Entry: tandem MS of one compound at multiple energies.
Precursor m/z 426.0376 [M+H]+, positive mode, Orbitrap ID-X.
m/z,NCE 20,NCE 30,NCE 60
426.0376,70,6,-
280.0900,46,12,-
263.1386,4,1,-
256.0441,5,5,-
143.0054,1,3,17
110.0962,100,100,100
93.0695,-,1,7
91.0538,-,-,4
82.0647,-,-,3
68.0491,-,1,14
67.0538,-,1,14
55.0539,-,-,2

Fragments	280.0900 C15H16ClFNO+; 143.0054 C7H5ClF+; 110.0962 C7H12N+; 68.0491 C4H6N+; 67.0538 C5H7+
Formula	C18H18BrClFN3O
Smiles	O=C(Cc1c(F)cccc1Cl)N1C2CCC1CC(n1cc(Br)cn1)C2
